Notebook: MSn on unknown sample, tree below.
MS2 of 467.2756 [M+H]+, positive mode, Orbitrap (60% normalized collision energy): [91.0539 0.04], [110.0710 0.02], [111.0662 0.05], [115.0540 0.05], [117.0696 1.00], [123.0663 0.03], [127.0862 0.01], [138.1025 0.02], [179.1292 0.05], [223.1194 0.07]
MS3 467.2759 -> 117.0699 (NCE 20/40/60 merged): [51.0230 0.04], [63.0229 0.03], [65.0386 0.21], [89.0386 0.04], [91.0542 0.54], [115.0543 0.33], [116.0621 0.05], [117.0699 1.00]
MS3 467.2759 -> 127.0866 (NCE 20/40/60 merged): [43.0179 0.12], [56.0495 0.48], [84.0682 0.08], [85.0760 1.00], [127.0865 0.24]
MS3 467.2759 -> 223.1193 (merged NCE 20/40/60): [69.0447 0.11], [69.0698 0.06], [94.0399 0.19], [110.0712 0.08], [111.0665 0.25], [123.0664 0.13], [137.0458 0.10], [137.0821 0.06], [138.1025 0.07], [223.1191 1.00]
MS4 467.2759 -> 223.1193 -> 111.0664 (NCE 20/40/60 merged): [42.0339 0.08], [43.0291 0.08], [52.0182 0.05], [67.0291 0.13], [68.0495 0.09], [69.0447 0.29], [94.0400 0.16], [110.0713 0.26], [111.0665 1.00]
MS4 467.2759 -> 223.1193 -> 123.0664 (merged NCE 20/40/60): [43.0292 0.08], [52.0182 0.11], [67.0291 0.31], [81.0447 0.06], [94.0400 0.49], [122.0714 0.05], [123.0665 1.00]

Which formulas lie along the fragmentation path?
C25H35N6O3+ -(C16H26N6O3)-> C9H9+
C25H35N6O3+ -(C19H24N4O2)-> C6H11N2O+
C25H35N6O3+ -(C15H20N2O)-> C10H15N4O2+ -(C5H8O2)-> C5H7N4+
Which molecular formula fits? C25H34N6O3. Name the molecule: Mutant IDH1 inhibitor. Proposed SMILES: CC(=O)N1CCN(Cc2ccc(C(C)Nc3nccc(N4C(=O)OCC4C(C)C)n3)cc2)CC1.
